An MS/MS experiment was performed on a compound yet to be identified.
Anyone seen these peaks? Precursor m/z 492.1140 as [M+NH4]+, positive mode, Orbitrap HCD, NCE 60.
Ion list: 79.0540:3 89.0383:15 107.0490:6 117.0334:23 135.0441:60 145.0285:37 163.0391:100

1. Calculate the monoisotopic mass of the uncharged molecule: 474.0798
2. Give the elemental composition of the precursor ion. C22H22NO12+
3. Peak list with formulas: 163.0391 C9H7O3+, 145.0285 C9H5O2+, 135.0441 C8H7O2+, 117.0334 C8H5O+, 89.0383 C7H5+
4. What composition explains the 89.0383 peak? C7H5+
5. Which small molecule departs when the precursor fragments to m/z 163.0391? C13H15NO9
6. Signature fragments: 163.0391 = caffeoyl acylium
7. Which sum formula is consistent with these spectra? C22H18O12
8. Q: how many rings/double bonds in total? 14
9. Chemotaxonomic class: Organic acids and derivatives > Carboxylic acids and derivatives > Tetracarboxylic acids and derivatives
10. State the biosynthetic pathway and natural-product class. Shikimates and Phenylpropanoids > Phenylpropanoids (C6-C3)
11. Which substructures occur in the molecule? carboxylic acid; ester; phenol; benzene ring
12. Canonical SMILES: O=C(C=Cc1ccc(O)c(O)c1)OC(C(=O)O)C(OC(=O)C=Cc1ccc(O)c(O)c1)C(=O)O
13. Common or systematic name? Chicoric acid
14. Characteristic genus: Echinacea
